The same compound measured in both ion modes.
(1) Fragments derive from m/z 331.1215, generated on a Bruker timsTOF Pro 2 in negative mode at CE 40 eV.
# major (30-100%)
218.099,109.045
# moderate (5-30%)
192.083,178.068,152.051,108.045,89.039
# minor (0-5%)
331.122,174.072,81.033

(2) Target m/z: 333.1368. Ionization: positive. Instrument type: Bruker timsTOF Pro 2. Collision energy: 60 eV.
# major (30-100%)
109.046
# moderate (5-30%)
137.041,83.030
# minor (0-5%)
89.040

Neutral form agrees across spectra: 332.1288 from 331.1215 as [M-H]-; 332.1295 from 333.1368 as [M+H]+.
Question: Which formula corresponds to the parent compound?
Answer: C16H17FN4O3
Question: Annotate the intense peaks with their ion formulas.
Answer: from the [M+H]+ precursor, 137.041 C8H6FO+, 109.046 C7H6F+
Question: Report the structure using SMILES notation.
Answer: Cc1c(F)cccc1C(=O)N1CC2COCC2(c2nnc(N)o2)C1
